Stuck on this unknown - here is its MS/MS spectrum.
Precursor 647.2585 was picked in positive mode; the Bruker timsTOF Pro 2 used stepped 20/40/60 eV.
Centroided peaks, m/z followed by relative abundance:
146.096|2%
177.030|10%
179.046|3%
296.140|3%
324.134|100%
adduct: [2M+H]+
neutral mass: 323.1270
precursor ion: C36H35N6O6+
fragments: 324.134 C18H18N3O3+, 296.140 C17H18N3O2+, 179.046 C8H7N2O3+, 177.030 C8H5N2O3+
formula: C18H17N3O3
rdbe: 12
groups: amide; lactam; benzene ring; pyridine; pyrrolidine
smiles: O=C1COc2ncc(C(=O)N3CCC(c4ccccc4)C3)cc2N1
name: 7-(3-phenylpyrrolidine-1-carbonyl)-1H,2H,3H-pyrido[2,3-b][1,4]oxazin-2-one
